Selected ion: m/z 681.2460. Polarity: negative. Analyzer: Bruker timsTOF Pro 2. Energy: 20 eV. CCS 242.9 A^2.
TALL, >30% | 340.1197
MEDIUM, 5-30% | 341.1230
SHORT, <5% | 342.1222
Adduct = [2M-H]-
Formula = C19H19NO5
Precursor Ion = C38H37N2O10-
Rdbe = 11
